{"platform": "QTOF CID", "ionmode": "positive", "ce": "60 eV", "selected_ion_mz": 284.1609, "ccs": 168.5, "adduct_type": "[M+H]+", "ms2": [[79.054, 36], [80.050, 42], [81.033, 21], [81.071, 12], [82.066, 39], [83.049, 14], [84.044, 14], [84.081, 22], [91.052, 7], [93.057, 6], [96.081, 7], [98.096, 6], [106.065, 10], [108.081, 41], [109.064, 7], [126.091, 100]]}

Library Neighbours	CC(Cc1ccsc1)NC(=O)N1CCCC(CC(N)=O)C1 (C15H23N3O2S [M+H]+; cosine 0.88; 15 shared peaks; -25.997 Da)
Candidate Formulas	C13H21N3O4 (+1.5 ppm), C10H22FN3O5 (-2.6 ppm), C14H17N7 (-3.2 ppm), C12H26ClNO4 (-5.0 ppm), C13H24ClF2NO (+7.7 ppm); 16 CHNOPSFCl formulas within 10 ppm
Formula	C13H21N3O4
Precursor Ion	C13H22N3O4+
Diagnostic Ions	84.081 = tetrahydropyridinium (piperidine type)
Groups	carboxylic acid, amide, urea, piperidine
Smiles	NC(=O)C1CC(NC(=O)N2CCCC(CC(=O)O)C2)C1
